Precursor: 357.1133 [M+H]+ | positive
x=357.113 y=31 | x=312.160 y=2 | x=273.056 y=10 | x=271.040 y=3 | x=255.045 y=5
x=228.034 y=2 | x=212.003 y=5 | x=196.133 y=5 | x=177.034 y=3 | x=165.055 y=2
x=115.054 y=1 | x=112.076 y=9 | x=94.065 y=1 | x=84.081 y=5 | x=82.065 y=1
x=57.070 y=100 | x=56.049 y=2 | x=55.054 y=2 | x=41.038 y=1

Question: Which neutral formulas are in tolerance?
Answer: C17H22Cl2N2O2 (+0.5 ppm), C15H18ClFN4O3 (+2.5 ppm), C17H18F2O6 (-3.1 ppm); 55 CHNOPSFCl formulas within 5 ppm
Question: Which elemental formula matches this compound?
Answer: C17H22Cl2N2O2
Question: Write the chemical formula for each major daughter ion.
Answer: 273.056 C12H15Cl2N2O+, 255.045 C12H13Cl2N2+, 212.003 C10H8Cl2N+, 196.133 C11H18NO2+, 112.076 C6H10NO+, 84.081 C5H10N+, 57.070 C4H9+
Question: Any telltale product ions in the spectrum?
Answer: 84.081 = tetrahydropyridinium (piperidine type); 57.070 = butyl cation
Question: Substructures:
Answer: amide; benzene ring; piperidine; aryl chloride
Question: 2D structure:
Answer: CC(C)(C)C(=O)N1CCC(C(=O)Nc2ccc(Cl)c(Cl)c2)CC1
Question: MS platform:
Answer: Orbitrap ID-X, MSn scans merged into one pseudo-MS2
Question: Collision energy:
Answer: stepped or merged NCE 20/30/40/60
